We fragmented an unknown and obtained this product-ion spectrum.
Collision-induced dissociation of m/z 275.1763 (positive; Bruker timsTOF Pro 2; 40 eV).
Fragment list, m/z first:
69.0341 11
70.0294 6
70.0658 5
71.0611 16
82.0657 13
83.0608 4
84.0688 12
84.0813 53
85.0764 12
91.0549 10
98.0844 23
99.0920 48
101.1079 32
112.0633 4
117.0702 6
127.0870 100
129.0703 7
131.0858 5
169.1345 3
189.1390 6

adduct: [M+H]+
formula: C16H22N2O2
smiles: C1C(C)NCCN1C(=O)C1CCOC1c1ccccc1
